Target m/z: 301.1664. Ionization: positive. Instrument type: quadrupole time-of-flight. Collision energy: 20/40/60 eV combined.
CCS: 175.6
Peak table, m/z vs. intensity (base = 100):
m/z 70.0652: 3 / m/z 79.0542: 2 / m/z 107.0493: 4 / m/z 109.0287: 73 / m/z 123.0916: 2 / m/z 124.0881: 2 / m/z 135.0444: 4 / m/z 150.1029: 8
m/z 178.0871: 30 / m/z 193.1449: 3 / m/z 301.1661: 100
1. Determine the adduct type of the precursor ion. [M+H]+
2. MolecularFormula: C16H20N4O2
3. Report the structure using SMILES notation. Cc1cc(N2CCN(C(=O)c3ccoc3C)CC2)nc(C)n1
